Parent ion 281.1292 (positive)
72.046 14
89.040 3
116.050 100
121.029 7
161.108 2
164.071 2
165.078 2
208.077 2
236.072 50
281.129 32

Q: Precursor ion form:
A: [M+H]+
Q: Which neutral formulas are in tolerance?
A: C10H16N8S (+0.2 ppm), C17H16N2O2 (+2.7 ppm), C11H18F2N2O4 (-5.5 ppm), C10H21FN4S2 (+9.8 ppm); 23 CHNOPSFCl formulas within 10 ppm
Q: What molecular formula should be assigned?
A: C17H16N2O2
Q: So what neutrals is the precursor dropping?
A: C2H7N (dimethylamine or ethylamine) to 236.072
Q: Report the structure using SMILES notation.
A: c1ccc(OCc2cccc(C#N)c2)c(C(=O)N(C)C)c1
Q: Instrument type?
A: Bruker timsTOF Pro 2
Q: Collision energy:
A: 20 eV
